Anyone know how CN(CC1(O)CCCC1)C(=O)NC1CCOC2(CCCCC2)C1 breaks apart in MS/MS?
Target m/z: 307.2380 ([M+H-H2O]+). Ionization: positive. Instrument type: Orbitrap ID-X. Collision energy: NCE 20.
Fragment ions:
m/z: 155.118 307.239 211.145 112.112 153.128 135.117 138.092 181.134
Height: 1000 840 338 300 124 95 66 37
